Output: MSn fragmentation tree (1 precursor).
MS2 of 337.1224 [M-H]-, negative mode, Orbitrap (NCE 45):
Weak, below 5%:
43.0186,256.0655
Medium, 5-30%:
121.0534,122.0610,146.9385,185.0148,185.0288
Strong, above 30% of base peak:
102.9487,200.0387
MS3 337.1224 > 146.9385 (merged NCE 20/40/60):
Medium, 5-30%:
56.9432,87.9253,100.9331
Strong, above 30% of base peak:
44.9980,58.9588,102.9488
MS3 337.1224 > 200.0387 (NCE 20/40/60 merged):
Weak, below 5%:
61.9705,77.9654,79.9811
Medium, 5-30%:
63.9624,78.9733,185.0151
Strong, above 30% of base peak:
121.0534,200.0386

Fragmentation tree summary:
C16H21N2O4S- -(C8H11NO)-> C8H10NO3S-
- Top-ranked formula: C16H22N2O4S
- Please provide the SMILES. COc1ccc(S(=O)(=O)NCCC(O)c2cccn2C)c(C)c1
